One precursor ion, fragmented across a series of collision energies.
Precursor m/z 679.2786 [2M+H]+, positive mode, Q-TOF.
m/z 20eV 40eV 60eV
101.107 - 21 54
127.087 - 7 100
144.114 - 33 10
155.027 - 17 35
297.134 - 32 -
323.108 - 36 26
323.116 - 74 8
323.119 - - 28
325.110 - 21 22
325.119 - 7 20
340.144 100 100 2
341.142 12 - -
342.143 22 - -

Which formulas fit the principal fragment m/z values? 323.116 C16H20ClN2O3+; 155.027 C8H8ClO+; 144.114 C6H14N3O+; 127.087 C6H11N2O+; 101.107 C5H13N2+. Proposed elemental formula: C16H22ClN3O3. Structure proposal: COc1ccc(CCC(=O)N2CCCN(C(N)=O)CC2)cc1Cl.
